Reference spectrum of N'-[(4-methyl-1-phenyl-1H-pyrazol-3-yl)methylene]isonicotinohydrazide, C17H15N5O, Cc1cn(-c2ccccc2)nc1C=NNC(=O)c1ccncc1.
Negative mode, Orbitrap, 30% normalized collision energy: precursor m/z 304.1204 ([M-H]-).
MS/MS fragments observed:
strong (>30%): 41.998 [CNO-] 103.029 [C6H3N2-] 121.040 [C6H5N2O-] 141.045 [C9H5N2-] 197.046 [C10H5N4O-] 304.119 [C17H14N5O-]
medium (5-30%): 106.040 [C5H4N3-] 156.045 207.092 225.077 [C12H9N4O-] 235.087 276.113
